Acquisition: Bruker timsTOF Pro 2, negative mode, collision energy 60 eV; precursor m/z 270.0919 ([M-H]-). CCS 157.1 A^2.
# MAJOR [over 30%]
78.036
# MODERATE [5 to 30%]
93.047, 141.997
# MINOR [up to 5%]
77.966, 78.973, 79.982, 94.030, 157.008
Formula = C11H17N3O3S
Rdbe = 5
Name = 3-methyl-2-(pyridine-3-sulfonamido)pentanamide
Smiles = CCC(C)C(NS(=O)(=O)c1cccnc1)C(N)=O
